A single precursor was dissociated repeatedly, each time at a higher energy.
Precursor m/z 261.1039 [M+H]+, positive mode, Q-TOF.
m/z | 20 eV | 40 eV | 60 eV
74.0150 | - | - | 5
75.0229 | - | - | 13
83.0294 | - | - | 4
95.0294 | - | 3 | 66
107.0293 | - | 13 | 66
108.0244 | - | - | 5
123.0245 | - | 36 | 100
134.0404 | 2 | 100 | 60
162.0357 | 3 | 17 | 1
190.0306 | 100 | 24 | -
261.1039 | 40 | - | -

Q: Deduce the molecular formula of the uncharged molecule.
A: C14H13FN2O2
Q: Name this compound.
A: 5-(2-fluorophenyl)-4-(3-methylazetidine-1-carbonyl)-1,3-oxazole
Q: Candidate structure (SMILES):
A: CC1CN(C(=O)c2ncoc2-c2ccccc2F)C1
